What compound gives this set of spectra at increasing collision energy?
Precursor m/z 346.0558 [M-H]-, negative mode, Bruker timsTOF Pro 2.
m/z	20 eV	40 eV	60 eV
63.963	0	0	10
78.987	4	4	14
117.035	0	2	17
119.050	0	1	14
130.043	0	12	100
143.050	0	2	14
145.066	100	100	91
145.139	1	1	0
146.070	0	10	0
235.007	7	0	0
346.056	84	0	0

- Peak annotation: 143.050 C10H7O-; 130.043 C9H6O-; 119.050 C8H7O-; 117.035 C8H5O-; 78.987 CH3O2S-; 63.963 O2S-
- what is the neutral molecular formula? C17H14FNO4S
- Write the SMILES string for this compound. CS(=O)(=O)Cc1c(C(=O)Nc2cccc(F)c2)oc2ccccc12
